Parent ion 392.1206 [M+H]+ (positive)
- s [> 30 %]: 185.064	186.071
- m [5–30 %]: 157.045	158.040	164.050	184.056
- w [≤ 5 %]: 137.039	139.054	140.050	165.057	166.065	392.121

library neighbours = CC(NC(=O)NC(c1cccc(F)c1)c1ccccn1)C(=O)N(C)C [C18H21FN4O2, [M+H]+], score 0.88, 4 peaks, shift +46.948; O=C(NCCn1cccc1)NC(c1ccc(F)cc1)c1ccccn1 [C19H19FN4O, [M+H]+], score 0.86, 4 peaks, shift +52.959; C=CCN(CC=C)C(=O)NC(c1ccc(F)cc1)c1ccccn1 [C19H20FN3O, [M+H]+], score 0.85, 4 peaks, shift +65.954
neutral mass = 391.1132
formula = C22H15F2N3O2
fragments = 186.071 C12H9FN+, 185.064 C12H8FN+, 164.050 C12H6N+
smiles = O=C(NC(c1cccc(F)c1)c1ccccn1)c1cc(=O)[nH]c2ccc(F)cc12
instrument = Orbitrap ID-X, MSn scans merged into one pseudo-MS2
collision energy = merged NCE 20/30/40/60
